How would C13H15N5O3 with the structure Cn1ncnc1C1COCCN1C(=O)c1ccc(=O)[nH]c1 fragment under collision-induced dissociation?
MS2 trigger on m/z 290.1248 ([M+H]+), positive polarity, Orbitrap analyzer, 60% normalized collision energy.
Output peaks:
122.0234,100 <C6H4NO2+>
84.0554,86 <C3H6N3+>
86.0598,50 <C4H8NO+>
94.0285,18 <C5H4NO+>
112.0391,10 <C5H6NO2+>
54.0337,5 <C3H4N+>
58.0649,4 <C3H8N+>
56.0493,3 <C3H6N+>
66.0336,3 <C4H4N+>
